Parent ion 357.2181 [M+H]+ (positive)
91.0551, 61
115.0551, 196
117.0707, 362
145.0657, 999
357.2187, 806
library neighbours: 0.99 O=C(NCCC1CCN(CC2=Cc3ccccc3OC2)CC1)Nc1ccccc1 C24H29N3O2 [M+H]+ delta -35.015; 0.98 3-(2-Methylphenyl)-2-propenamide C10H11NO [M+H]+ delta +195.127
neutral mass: 356.2100
formula: C21H28N2O3
fragments: 145.0657 C10H9O+, 117.0707 C9H9+, 115.0551 C9H7+, 91.0551 C7H7+
smiles: NC(=O)C1CCOC1CC1CCN(C(=O)c2cccc3c2CCC3)CC1
name: (2R,3R)-2-{[1-(2,3-dihydro-1H-indene-4-carbonyl)piperidin-4-yl]methyl}oxolane-3-carboxamide
instrument: Bruker timsTOF Pro 2
collision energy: 20/40/60 eV combined
ccs: 189.9
